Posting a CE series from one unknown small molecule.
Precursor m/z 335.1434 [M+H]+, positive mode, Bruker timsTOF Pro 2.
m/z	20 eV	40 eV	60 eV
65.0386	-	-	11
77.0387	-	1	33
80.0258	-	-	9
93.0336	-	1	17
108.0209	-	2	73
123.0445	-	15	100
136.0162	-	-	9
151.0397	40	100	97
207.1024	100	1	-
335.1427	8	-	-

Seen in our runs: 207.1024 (C12H15O3+) tops the low-energy scan, 123.0445 (C7H7O2+) tops the high-energy scan.
fragments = 207.1024 C12H15O3+, 151.0397 C8H7O3+, 123.0445 C7H7O2+, 93.0336 C6H5O+, 77.0387 C6H5+
formula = C17H22N2O3S
smiles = COc1cc(C(=O)NCc2nc(C)cs2)ccc1OCC(C)C
